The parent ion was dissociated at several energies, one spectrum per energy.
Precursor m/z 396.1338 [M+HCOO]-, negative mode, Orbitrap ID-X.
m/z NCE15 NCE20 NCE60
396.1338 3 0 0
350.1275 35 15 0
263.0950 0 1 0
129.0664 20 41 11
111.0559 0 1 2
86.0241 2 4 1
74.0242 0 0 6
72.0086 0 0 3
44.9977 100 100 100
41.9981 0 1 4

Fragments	350.1275 C17H21ClN3O3-; 129.0664 C5H9N2O2-
Formula	C17H22ClN3O3
Smiles	Clc1ccc(C2(CNC(=O)N3CCOC(C(N)=O)C3)CCC2)cc1
